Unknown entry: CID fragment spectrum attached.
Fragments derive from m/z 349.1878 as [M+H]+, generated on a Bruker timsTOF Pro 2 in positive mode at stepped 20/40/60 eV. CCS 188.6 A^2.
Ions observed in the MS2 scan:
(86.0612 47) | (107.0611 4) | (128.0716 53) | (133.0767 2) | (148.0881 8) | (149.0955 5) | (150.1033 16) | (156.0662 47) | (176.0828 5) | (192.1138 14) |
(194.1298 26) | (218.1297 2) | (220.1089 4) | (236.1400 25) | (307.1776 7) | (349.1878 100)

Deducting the [M+H]+ adduct from the precursor gives 349.1878 - 1.0073 = 348.1805 Da.
Of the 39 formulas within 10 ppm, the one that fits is C17H24N4O4 (+2.2 ppm, RDBE 8).
Interpreting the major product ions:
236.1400 C12H18N3O2+, loss of C5H7NO2
194.1298 C10H16N3O+, loss of C7H9NO3
192.1138 C10H14N3O+, loss of C7H11NO3
156.0662 C7H10NO3+, loss of C10H15N3O
150.1033 C8H12N3+, loss of C9H13NO4
128.0716 C6H10NO2+, loss of C11H15N3O2
86.0612 C4H8NO+, loss of C13H17N3O3
ID: CC(=O)N1CCOCC1C(=O)Nc1ccc(N2CCOCC2)nc1C  FORMULA: C17H24N4O4
